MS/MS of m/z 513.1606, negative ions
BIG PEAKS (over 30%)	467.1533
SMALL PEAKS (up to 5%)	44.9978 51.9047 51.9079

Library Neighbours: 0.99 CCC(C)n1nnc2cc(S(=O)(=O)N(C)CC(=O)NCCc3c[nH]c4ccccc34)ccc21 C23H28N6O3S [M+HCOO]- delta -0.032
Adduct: [M+HCOO]-
Neutral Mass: 468.1620
Formula: C27H24N4O2S
Fragments: 467.1533 C27H23N4O2S-
Neutral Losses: CH2O2 (formic acid from the adduct) to 467.1533
Class: Naphthalenecarboxylic acids and derivatives
Smiles: c1ccc(NC(=O)c2ccc3ccccc3c2)c(-c2cn3c(CN4CCC(O)C4)csc3n2)c1
Instrument: Orbitrap ID-X
Collision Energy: NCE 15
